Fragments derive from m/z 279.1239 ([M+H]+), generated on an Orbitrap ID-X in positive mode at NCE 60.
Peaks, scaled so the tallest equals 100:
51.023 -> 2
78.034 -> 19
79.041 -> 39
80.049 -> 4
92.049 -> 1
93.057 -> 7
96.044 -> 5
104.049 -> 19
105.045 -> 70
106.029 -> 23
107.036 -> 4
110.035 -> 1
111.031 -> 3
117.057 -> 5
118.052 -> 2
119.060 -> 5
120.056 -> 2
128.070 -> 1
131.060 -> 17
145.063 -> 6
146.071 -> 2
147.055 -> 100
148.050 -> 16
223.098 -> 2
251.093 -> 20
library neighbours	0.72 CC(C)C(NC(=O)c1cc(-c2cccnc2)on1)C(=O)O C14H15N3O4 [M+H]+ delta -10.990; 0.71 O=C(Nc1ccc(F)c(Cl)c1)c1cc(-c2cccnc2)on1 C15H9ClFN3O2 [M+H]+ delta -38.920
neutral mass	278.1168
formula	C16H14N4O
fragments	106.029 C6H4NO+, 105.045 C6H5N2+, 79.041 C5H5N+
smiles	c1cc(-c2nc(C3(c4ccncc4)CCC3)no2)ccn1
